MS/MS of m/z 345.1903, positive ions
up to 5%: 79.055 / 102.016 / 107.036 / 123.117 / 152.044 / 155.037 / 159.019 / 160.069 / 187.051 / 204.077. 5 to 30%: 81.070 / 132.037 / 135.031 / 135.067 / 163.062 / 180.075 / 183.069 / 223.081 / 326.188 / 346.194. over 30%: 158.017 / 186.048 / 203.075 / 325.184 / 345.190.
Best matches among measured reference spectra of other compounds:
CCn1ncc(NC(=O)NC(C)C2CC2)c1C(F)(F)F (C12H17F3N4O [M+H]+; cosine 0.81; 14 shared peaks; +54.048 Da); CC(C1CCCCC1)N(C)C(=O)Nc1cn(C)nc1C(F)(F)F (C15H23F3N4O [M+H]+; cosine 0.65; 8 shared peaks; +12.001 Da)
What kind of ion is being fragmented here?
[M+H]+
Mass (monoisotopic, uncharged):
344.1824
Which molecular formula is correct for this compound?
C16H23F3N4O
Which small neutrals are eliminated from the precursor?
FH (hydrogen fluoride) to 325.184
Which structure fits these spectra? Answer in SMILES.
c1(NC(=O)NC2CCC3CCCC3C2)cnn(CC)c1C(F)(F)F
What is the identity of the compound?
3-[1-ethyl-5-(trifluoromethyl)-1H-pyrazol-4-yl]-1-(octahydro-1H-inden-5-yl)urea
MS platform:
Bruker timsTOF Pro 2
Which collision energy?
20/40/60 eV combined
CCS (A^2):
179.5
